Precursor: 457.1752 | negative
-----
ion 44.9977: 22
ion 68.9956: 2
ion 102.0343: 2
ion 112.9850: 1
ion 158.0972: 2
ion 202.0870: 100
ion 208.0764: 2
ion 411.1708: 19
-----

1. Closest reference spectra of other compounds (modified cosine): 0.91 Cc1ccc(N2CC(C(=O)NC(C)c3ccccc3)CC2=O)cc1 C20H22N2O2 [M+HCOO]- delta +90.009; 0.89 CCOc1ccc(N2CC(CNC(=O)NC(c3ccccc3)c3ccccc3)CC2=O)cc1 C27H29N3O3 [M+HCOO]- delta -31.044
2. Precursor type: [M+HCOO]-
3. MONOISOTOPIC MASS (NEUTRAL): 412.1787
4. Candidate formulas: C12H27F3N4O8 (-2.7 ppm), C16H27F3N4O3S (+3.4 ppm), C26H24N2O3 (-4.1 ppm); 65 CHNOPSFCl formulas within 5 ppm
5. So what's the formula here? C26H24N2O3
6. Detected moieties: lactone, urea, benzene ring, piperidine
7. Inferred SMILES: O=C1OC2(CCN(C(=O)NC(c3ccccc3)c3ccccc3)CC2)c2ccccc21
8. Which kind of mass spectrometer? Orbitrap ID-X, MSn scans merged into one pseudo-MS2
9. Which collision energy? merged NCE 15/20/40/60
